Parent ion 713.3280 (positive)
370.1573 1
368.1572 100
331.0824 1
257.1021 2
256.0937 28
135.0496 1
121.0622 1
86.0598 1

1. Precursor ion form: [2M+Na]+
2. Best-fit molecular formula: C18H23N3O4
3. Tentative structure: COc1ccc(CC(=O)N2CCOC(c3noc(C(C)C)n3)C2)cc1
4. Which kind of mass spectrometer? Bruker timsTOF Pro 2
5. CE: 60 eV
6. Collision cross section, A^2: 256.9
